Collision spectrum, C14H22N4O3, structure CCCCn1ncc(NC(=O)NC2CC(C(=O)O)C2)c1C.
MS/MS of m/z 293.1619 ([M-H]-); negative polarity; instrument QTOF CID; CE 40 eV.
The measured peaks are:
"m/z","RelativeIntensity"
"95.049","47"
"96.057","23"
"97.030","4"
"114.056","100"
"122.036","5"
"140.035","9"
CCS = 170.6
